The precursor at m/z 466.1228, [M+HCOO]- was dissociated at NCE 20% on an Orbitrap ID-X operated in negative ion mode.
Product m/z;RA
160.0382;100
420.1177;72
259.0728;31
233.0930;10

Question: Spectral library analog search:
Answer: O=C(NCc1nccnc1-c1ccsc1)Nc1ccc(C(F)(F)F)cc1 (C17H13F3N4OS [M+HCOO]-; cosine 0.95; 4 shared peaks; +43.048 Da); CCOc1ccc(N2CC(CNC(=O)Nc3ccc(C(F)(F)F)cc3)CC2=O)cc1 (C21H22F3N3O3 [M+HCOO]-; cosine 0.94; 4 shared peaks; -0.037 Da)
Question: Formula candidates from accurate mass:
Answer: C20H18F3N3O4 (-0.8 ppm), C21H19F4N3S (+2.4 ppm), C27H20NO2P (+3.4 ppm); 102 CHNOPSFCl formulas within 5 ppm
Question: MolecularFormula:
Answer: C20H18F3N3O4
Question: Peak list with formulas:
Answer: 420.1177 C20H17F3N3O4-, 259.0728 C13H11N2O4-, 233.0930 C12H13N2O3-, 160.0382 C7H5F3N-
Question: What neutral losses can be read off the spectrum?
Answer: CH2O2 (formic acid from the adduct) to 420.1177
Question: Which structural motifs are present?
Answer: lactam, urea, benzene ring, trifluoromethyl
Question: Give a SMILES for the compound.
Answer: O=C(NCC1CC(=O)N(c2ccc3c(c2)OCO3)C1)Nc1cccc(C(F)(F)F)c1
